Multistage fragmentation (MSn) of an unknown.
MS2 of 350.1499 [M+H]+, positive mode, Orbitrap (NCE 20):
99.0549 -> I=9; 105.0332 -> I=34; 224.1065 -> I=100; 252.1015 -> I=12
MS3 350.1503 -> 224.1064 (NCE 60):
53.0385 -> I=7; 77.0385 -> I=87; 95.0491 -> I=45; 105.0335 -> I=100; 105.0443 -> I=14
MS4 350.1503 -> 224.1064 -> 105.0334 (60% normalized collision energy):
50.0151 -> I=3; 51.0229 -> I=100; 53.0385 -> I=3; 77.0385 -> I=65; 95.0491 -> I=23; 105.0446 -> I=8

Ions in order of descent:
C20H20N3O3+ -(C5H6N2O2)-> C15H14NO+ -(C8H9N)-> C7H5O+
Formula	C20H19N3O3
Smiles	Cc1cc(NC(=O)C(Cc2ccccc2)NC(=O)c2ccccc2)no1
